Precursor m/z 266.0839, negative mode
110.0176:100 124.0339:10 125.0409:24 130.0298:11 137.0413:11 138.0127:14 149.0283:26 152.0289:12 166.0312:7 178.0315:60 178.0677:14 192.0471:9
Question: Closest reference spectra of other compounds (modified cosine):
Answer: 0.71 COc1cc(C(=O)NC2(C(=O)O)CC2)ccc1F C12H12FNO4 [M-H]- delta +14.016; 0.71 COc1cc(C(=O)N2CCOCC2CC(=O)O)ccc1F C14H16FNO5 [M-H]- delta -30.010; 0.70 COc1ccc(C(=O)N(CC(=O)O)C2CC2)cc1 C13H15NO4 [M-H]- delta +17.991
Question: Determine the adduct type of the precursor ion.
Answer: [M-H]-
Question: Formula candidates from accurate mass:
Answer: C13H14FNO4 (+1.8 ppm), C8H18ClN5OS (-3.3 ppm), C11H19F2NS2 (-5.7 ppm), C11H11F2N5O (-7.5 ppm); 20 CHNOPSFCl formulas within 10 ppm
Question: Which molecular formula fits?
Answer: C13H14FNO4
Question: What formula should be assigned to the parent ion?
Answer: C13H13FNO4-
Question: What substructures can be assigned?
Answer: carboxylic acid, amide, methoxy, benzene ring, aryl fluoride
Question: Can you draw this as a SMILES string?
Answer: COc1ccc(C(=O)N(CC(=O)O)C2CC2)cc1F
Question: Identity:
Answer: 2-[N-cyclopropyl-1-(3-fluoro-4-methoxyphenyl)formamido]acetic acid
Question: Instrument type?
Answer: Bruker timsTOF Pro 2
Question: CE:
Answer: 40 eV
Question: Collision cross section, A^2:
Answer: 163.3
